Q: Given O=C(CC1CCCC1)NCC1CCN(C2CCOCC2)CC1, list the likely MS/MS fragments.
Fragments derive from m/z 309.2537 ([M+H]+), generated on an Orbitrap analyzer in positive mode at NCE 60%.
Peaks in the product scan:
43.0179 | 137 / 55.0542 | 450 / 57.0698 | 157 / 67.0541 | 313 / 83.0854 | 421 / 84.0806 | 78 / 96.0806 | 113 / 98.0963 | 999 / 110.0963 | 347 / 111.0803 | 72 / 115.1228 | 44 / 127.1228 | 50 / 182.1539 | 776 / 208.1697 | 46 / 237.1962 | 79 / 309.2536 | 66.
